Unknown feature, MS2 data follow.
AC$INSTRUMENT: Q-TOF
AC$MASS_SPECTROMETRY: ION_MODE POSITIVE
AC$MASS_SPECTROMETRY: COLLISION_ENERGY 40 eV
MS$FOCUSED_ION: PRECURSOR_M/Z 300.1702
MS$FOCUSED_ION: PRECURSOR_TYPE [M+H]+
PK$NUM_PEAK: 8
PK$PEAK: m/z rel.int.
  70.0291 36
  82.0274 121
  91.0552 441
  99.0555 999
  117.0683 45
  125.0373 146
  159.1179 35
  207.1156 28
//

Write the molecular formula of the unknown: C17H21N3O2. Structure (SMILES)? C1(Cc2ccccc2)(NC(=O)NCc2ccon2)CCCC1.
